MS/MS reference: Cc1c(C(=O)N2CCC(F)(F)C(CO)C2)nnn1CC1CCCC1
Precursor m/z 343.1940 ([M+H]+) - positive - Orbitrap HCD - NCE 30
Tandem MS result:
343.193 <47>(C16H25F2N4O2+)  315.188 <29>  293.177 <9>(C15H22FN4O+)  233.109 <5>  221.140 <27>(C11H17N4O+)  216.083 <6>  210.124 <100>  184.133 <21>  166.123 <88>  164.107 <9>  148.112 <8>  136.112 <11>  134.077 <11>(C6H10F2N+)  132.062 <10>(C6H8F2N+)  124.112 <14>  114.071 <22>(C6H9FN+)  84.044 <16>(C4H6NO+)  83.085 <51>(C6H11+)  67.054 <9>(C5H7+)  55.054 <7>(C4H7+)
